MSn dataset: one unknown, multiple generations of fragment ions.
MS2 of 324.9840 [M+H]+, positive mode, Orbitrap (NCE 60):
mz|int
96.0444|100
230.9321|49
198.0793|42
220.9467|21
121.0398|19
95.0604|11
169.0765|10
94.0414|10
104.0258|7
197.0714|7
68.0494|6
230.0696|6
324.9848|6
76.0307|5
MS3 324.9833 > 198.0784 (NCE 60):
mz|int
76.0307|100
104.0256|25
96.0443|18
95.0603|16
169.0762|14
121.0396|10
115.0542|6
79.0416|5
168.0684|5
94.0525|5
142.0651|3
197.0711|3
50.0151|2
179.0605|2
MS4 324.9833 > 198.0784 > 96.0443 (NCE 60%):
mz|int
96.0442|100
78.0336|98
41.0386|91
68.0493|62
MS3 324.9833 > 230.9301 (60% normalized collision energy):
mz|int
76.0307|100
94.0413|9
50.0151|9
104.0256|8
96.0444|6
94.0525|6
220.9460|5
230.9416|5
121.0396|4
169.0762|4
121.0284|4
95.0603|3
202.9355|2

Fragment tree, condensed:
C12H10IN2O+ -(I)-> C12H10N2O+
C12H10IN2O+ -(C5H6N2)-> C7H4IO+
1. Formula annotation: C12H9IN2O
2. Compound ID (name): 3-iodo-N-(pyridin-3-yl)benzamide
3. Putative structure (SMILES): O=C(Nc1cccnc1)c1cccc(I)c1
